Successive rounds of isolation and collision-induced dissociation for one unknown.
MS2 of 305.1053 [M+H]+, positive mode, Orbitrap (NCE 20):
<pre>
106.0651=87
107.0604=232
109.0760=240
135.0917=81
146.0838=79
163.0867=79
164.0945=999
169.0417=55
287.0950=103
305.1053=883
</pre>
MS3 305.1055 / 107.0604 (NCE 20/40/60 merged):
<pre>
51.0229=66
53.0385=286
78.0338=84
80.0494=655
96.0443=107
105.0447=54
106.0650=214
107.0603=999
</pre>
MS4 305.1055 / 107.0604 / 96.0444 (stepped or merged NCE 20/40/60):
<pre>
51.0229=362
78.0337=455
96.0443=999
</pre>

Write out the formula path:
C16H18ClN2O2+, minus C10H11ClO2 gives C6H7N2+
Q: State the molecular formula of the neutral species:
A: C16H17ClN2O2
Q: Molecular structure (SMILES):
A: Cc1cc(Cl)ccc1OC(C)C(=O)NCc1ccccn1
Q: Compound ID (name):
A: 2-(4-chloro-2-methylphenoxy)-N-(pyridin-2-ylmethyl)propanamide
